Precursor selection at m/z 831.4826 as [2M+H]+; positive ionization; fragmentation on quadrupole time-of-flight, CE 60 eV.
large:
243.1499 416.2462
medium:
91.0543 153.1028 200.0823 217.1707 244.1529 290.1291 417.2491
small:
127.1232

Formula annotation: C25H29N5O
Which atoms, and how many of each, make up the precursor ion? C50H59N10O2+
Q: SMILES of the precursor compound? c1cccc(CN2CCC3(CCN(C(=O)Nc4cn(C)nc4-c4ccccc4)C3)C2)c1
